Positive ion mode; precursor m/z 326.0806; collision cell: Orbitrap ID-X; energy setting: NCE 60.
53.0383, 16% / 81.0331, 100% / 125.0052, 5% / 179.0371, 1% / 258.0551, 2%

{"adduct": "[M+H]+", "candidate_formulas": "C10H17Cl2F4N3 (-0.7 ppm), C16H12ClN5O (+0.9 ppm), C8H16ClN7O3S (+2.9 ppm); 42 CHNOPSFCl formulas within 5 ppm", "formula": "C16H12ClN5O", "precursor_ion": "C16H13ClN5O+", "fragments": "81.0331 C5H5O+; 53.0383 C4H5+", "smiles": "c1ccc(Cl)c(-n2ncc3c(NCc4ccco4)ncnc32)c1"}
